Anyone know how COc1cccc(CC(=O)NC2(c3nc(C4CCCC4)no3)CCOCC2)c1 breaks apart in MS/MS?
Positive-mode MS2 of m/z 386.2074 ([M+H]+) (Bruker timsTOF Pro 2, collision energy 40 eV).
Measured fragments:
82.066 3 C5H8N+
91.055 7 C7H7+
100.076 66 C5H10NO+
111.092 3 C6H11N2+
121.065 100 C8H9O+
123.056 5 C6H7N2O+
139.087 3 C7H11N2O+
163.087 16 C9H11N2O+
221.129 5 C12H17N2O2+
Collision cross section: 193.9
